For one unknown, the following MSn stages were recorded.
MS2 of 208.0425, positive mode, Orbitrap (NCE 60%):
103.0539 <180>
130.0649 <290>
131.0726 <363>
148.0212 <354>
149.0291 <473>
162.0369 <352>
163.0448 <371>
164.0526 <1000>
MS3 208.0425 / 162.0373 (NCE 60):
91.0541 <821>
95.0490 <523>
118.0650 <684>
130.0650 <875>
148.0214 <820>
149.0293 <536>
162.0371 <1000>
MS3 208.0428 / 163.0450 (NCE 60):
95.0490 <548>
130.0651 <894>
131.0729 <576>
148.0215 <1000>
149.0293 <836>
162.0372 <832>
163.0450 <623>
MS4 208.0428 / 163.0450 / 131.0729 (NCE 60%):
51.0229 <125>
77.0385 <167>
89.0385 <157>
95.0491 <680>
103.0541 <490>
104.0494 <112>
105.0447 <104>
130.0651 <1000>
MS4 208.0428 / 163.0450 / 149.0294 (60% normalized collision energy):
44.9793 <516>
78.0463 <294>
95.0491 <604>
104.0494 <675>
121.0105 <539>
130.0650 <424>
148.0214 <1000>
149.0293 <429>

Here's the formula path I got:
C10H10NO2S+, minus CH2O2 gives C9H8NS+
C10H10NO2S+, minus CHO2 gives C9H9NS+, minus S gives C9H9N+
C10H10NO2S+, minus CHO2 gives C9H9NS+, minus CH2 gives C8H7NS+
adduct: [M+H]+
formula: C10H9NO2S
smiles: Cc1ccc2c(C)c(C(=O)O)sc2n1
